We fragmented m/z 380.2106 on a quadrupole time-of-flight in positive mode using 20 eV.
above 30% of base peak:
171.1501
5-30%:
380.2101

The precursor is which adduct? [M+H]+
MONOISOTOPIC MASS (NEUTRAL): 379.2027
Best-fit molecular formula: C20H30ClN3O2
Q: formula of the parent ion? C20H31ClN3O2+
Main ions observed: 171.1501 C9H19N2O+
Functional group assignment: tertiary amine; urea; benzene ring; piperazine; aryl chloride
What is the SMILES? CC(C)(CNC(=O)N1CCN(C2CCOCC2)CC1)c1ccc(Cl)cc1
